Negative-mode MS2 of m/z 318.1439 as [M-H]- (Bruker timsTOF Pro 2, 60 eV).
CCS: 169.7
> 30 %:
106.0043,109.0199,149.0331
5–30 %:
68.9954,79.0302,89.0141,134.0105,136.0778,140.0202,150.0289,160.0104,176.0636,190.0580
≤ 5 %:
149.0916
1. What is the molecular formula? C14H20F3N3O2
2. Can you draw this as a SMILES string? Cn1ncc(CN2CCC(CCC(=O)O)CC2)c1C(F)(F)F
